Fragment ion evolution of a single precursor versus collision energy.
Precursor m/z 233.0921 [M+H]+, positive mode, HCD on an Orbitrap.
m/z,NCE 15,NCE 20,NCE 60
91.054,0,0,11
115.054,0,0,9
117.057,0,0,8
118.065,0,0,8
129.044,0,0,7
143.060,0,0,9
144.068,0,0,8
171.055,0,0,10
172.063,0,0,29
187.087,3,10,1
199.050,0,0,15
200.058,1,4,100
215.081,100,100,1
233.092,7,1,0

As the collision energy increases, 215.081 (C12H11N2O2+) gives way to 200.058 (C11H8N2O2+) as the dominant ion.
{"fragments": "215.081 C12H11N2O2+, 200.058 C11H8N2O2+, 199.050 C11H7N2O2+, 187.087 C11H11N2O+, 172.063 C10H8N2O+, 171.055 C10H7N2O+, 91.054 C7H7+", "formula": "C12H12N2O3", "smiles": "COc1ccccc1-c1nn(C)cc1C(=O)O", "name": "3-(2-methoxyphenyl)-1-methyl-1H-pyrazole-4-carboxylic acid"}
